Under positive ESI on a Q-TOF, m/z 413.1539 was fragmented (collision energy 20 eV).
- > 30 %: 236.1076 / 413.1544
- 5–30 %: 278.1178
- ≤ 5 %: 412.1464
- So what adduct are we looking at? [M+H]+
- Computed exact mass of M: 412.1457
- Candidate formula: C22H24N2O4S
- Precursor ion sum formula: C22H25N2O4S+
- Fragment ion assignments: 278.1178 C18H16NO2+, 236.1076 C16H14NO+
- Resolved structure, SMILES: COc1ccc(-c2[nH]c3ccccc3c2CCC(=O)NC2CCS(=O)(=O)C2)cc1
